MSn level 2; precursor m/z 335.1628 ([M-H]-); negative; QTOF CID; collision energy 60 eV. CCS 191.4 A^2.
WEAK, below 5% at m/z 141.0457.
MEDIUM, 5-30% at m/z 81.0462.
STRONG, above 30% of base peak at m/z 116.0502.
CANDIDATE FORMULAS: C18H20N6O (+0.6 ppm), C15H29FN2OS2 (-1.4 ppm), C20H29ClS (+6.6 ppm); 41 CHNOPSFCl formulas within 10 ppm
FORMULA: C18H20N6O
FRAGMENTS: 116.0502 C8H6N-; 81.0462 C4H5N2-
SMILES: Cc1cc(N2CCN(C(=O)c3cc4ccccc4[nH]3)CC2)nc(N)n1
